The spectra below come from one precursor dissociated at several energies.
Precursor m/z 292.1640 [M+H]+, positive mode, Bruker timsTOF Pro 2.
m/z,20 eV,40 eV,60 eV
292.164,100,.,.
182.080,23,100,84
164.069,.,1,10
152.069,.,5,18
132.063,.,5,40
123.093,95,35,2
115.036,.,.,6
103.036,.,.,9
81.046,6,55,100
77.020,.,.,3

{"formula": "C13H20F3N3O", "smiles": "CC(C)n1ccnc1CN1CCC(O)(C(F)(F)F)CC1"}
